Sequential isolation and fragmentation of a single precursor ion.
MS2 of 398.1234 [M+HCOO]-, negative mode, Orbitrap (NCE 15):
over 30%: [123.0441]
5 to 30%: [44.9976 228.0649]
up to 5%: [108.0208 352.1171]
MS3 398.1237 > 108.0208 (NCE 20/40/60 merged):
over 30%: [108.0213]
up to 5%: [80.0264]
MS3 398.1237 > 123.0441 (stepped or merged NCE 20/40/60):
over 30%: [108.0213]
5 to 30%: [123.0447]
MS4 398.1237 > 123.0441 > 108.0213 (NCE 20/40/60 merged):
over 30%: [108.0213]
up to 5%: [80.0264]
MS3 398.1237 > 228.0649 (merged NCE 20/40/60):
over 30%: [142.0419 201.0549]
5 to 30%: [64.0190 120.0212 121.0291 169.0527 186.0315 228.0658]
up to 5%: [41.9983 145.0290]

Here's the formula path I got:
C21H20NO7- -(C15H16NO5)-> C6H4O2-
C21H20NO7- -(C8H10O4)-> C13H10NO3-
1. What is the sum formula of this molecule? C20H19NO5
2. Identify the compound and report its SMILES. COC(=O)c1ccc(C(=O)NCC#CCOc2ccccc2OC)cc1
